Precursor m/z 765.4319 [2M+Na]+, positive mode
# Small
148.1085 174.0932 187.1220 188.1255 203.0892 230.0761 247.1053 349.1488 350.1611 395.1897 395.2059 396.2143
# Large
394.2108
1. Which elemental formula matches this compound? C21H29N3O3
2. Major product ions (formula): 394.2108 C21H29N3NaO3+
3. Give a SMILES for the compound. CN(C)C(CNC(=O)CCN1C(=O)C2CCCCC2C1=O)c1ccccc1
4. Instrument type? Bruker timsTOF Pro 2
5. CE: 60 eV
6. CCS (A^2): 278.5
